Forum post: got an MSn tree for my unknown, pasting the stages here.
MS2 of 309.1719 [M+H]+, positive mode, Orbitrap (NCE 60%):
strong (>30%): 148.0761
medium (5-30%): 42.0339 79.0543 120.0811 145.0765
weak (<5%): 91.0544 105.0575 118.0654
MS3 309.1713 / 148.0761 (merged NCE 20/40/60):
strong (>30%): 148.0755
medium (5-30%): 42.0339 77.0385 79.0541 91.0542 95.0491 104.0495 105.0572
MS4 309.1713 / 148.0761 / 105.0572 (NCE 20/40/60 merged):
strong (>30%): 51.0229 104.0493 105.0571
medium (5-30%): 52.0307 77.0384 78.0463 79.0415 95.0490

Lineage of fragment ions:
C18H21N4O+, minus C9H11N3 gives C9H10NO+, minus C2H3O gives C7H7N+
FORMULA: C18H20N4O
SMILES: CN(C)c1ccc(C(=O)NCc2nn(C)c3ccccc23)cc1
NAME: 4-(DIMETHYLAMINO)-N-[(1-METHYL-1H-INDAZOL-3-YL)METHYL]BENZAMIDE
